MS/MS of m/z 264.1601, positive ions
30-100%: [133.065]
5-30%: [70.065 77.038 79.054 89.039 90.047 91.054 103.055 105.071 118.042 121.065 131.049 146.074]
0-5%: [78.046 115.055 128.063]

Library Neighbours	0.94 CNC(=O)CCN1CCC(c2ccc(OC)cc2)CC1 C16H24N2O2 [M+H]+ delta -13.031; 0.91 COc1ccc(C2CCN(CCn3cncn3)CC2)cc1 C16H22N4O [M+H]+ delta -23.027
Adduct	[M+H]+
Candidate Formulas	C8H21N7OS (0.0 ppm), C12H22FNO4 (-1.8 ppm), C15H21NO3 (+2.6 ppm), C9H22N5O2P (+6.5 ppm); 8 CHNOPSFCl formulas within 10 ppm
Formula	C15H21NO3
Groups	carboxylic acid; methoxy; tertiary amine; benzene ring; piperidine
Smiles	COc1ccc(C2CCN(CCC(=O)O)CC2)cc1
Instrument	Bruker timsTOF Pro 2
Collision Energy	60 eV
Ccs	165.9
